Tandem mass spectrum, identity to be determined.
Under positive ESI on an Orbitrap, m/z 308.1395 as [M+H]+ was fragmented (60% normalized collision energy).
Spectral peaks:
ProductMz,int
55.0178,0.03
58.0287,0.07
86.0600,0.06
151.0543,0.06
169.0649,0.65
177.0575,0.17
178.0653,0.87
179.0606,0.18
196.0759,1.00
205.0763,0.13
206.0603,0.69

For [M+H]+ the neutral molecule weighs 308.1395 - 1.0073 = 307.1322.
A 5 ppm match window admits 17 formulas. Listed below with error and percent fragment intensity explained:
C9H19FN7O2P +0.1 ppm, 96%
C18H17N3O2 +0.5 ppm, 100%
C8H15F2N9O2 +1.8 ppm, 96%
The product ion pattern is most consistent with C18H17N3O2 (mass error +0.5 ppm, RDBE 12).
Annotated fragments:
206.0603 C14H8NO+, loss of C4H10N2O
205.0763 C14H9N2+, loss of C4H9NO2
196.0759 C13H10NO+, loss of C5H8N2O
178.0653 C13H8N+, loss of C5H10N2O2
177.0575 C13H7N+, loss of C5H11N2O2
Substructures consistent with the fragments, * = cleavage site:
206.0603 *C(=O)c1ccccc1-c1ccccc1C#N
196.0759 *NC(=O)c1ccccc1-c1ccccc1*
178.0653 *c1ccccc1-c1ccccc1C#N
177.0575 *c1ccccc1-c1ccccc1C#N
Structure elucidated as CNC(=O)CCNC(=O)c1ccccc1-c1ccccc1C#N; its formula is C18H17N3O2.
